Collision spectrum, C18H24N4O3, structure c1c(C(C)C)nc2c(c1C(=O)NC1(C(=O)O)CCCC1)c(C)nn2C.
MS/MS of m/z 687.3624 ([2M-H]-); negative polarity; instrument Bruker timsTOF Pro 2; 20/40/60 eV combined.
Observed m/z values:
(188.1195) 34; (271.1928) 6; (299.1876) 13
(343.1775) 100
CCS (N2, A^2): 262.1
